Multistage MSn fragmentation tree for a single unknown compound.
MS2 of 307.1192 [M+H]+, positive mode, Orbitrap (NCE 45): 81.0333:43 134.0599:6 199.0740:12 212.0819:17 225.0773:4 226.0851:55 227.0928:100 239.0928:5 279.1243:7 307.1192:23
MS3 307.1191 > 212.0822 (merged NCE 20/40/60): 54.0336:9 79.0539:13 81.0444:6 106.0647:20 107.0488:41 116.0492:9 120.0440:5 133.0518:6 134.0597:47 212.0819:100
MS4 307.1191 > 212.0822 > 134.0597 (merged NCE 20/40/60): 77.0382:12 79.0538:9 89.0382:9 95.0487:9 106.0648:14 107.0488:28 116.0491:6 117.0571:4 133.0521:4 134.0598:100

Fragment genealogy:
C17H15N4O2+ -(C5H5NO)-> C12H10N3O+
{"formula": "C17H14N4O2", "smiles": "Oc1ccc(-c2cnc3ccc(NCc4ccco4)nn23)cc1", "name": "IRAK inhibitor 2"}
